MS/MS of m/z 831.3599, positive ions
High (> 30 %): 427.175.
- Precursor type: [2M+Na]+
- Which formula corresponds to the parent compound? C23H24N4O3
- Identify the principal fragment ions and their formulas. 427.175 C23H24N4NaO3+
- DBE: 14
- Which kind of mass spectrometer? Bruker timsTOF Pro 2
- CE: stepped 20/40/60 eV
- Collision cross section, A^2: 281.0
